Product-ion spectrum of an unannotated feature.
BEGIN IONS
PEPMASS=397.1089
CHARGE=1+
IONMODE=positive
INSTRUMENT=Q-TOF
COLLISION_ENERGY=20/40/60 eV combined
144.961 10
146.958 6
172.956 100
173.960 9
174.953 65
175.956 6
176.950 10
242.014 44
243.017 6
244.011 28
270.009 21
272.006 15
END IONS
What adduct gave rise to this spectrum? [M+H]+
What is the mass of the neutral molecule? 396.1007
Best-matching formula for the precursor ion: C19H23Cl2N2O3+
Interpreted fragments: 270.009 C12H10Cl2NO2+, 242.014 C11H10Cl2NO+, 172.956 C7H3Cl2O+, 144.961 C6H3Cl2+
Which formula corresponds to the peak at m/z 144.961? C6H3Cl2+
What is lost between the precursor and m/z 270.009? C7H13NO
Give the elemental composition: C19H22Cl2N2O3
Degrees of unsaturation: 9
Which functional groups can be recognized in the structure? amide, benzene ring, morpholine, pyrrolidine, aryl chloride
Q: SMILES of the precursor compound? O=C(C1CCCN1C(=O)c1cc(Cl)ccc1Cl)N1CCOC2(CCC2)C1
